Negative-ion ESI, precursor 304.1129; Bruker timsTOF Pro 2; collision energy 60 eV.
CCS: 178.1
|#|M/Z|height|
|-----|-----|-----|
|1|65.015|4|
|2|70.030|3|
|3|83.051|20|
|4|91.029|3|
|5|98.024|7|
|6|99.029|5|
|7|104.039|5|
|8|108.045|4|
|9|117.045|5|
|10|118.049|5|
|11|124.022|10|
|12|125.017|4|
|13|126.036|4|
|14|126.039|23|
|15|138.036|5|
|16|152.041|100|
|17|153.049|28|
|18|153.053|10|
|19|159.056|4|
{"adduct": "[M-H]-", "neutral_mass": "305.1198", "formula": "C15H19N3O2S", "fragments": "153.049 C7H9N2S-, 152.041 C7H8N2S-, 126.039 C6H8NS-, 125.017 C5H5N2S-, 124.022 C6H6NS-, 108.045 C6H6NO-, 104.039 C6H4N2-, 70.030 C3H4NO-", "rdbe": "8", "smiles": "Cc1noc(C)c1CCC(=O)Nc1nc2c(s1)CCCC2"}
